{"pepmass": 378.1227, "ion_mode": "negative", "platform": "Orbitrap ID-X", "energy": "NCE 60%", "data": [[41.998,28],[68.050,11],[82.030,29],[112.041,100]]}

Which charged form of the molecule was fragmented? [M+Cl]-
Best-fit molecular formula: C18H21N3O4
Assign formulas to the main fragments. 41.998 CNO-
Diagnostic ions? 41.998 = cyanate
Resolved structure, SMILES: O=C(NCc1cn(CCO)c(=O)[nH]c1=O)c1ccc2c(c1)CCCC2
